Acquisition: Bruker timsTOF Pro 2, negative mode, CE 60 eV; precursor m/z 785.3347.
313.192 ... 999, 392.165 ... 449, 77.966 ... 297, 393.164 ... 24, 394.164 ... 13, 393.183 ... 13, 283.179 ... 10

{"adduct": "[2M-H]-", "formula": "C19H27N3O4S", "precursor_ion": "C38H53N6O8S2-", "groups": "amide, sulfonamide, benzene ring, piperidine", "smiles": "N(C(=O)C1CCN(S(N)(=O)=O)CC1)C1c2ccccc2CC12CCOCC2"}
